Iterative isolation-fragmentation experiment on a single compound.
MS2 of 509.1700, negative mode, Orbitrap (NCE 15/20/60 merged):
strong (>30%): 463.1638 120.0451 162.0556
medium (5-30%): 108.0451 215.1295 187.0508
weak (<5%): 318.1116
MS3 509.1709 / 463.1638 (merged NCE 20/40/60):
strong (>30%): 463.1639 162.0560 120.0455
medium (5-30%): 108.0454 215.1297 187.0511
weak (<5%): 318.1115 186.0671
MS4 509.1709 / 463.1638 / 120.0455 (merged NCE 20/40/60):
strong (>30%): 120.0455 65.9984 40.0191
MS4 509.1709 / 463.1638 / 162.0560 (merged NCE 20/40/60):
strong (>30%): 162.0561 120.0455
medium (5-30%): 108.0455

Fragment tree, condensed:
C25H26ClN6O4-, minus CH2O2 gives C24H24ClN6O2-, minus C17H18ClN5O gives C7H6NO-
C25H26ClN6O4-, minus CH2O2 gives C24H24ClN6O2-, minus C15H16ClN5 gives C9H8NO2-
Adduct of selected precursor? [M+HCOO]-. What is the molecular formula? C24H25ClN6O2. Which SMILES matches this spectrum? c1(Oc2cccc(NC(=O)C=C)c2)nc(Nc2ccc(N3CCN(C)CC3)cc2)ncc1Cl.
